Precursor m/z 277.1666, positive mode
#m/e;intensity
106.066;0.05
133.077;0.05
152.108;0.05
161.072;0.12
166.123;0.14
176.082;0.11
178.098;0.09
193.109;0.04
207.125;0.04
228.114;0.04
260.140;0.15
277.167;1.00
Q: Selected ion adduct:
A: [M+H]+
Q: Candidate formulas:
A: C14H20N4O2 (+2.5 ppm), C13H25ClN2O2 (-4.1 ppm), C14H28OS2 (+4.2 ppm), C9H21ClN8 (+5.6 ppm), C9H20F4N4O (+7.2 ppm); 9 CHNOPSFCl formulas within 10 ppm
Q: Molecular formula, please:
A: C14H20N4O2
Q: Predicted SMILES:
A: COCC#CCN1CCCCC1c1[nH]ncc1C(N)=O
Q: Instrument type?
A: Bruker timsTOF Pro 2
Q: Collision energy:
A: stepped 20/40/60 eV
Q: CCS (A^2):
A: 165.6
